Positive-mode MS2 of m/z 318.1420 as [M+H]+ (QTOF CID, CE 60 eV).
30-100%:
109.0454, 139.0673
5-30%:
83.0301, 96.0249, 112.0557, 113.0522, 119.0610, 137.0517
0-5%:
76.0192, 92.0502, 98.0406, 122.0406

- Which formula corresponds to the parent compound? C17H17F2N3O
- Compound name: 2-(2-fluorophenyl)-1-[4-(3-fluoropyridin-2-yl)piperazin-1-yl]ethan-1-one
- Which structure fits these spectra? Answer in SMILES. c1(F)ccccc1CC(=O)N1CCN(c2ncccc2F)CC1
